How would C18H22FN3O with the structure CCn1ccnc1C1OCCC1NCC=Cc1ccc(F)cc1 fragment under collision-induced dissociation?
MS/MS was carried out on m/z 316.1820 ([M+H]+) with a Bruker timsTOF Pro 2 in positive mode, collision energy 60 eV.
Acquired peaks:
# peak_mz	Int. [%]	assignment
83.0294	5
89.0386	3
109.0451	65	C7H6F+
115.0546	100	C9H7+
133.0455	58	C9H6F+
135.0610	45	C9H8F+
Collision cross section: 176.8
